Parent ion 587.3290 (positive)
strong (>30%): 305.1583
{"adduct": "[2M+Na]+", "formula": "C13H22N4O3", "instrument": "Bruker timsTOF Pro 2", "collision_energy": "20 eV", "ccs": "235.1"}
